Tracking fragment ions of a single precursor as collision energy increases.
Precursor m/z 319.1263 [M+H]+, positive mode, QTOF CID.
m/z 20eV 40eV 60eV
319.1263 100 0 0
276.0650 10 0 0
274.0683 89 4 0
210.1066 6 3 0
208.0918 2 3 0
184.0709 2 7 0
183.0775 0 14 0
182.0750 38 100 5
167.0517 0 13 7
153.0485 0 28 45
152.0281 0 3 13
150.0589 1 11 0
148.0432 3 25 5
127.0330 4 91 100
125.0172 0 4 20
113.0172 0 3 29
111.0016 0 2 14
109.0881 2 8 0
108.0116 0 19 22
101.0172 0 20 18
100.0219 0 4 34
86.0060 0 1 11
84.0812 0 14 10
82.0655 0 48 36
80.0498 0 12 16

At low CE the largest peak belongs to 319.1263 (C12H23N4O2S2+); by high CE, 127.0330 (C5H7N2S+) is largest.
formula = C12H22N4O2S2
smiles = CN(C)S(=O)(=O)CCCN1CCN(c2nccs2)CC1
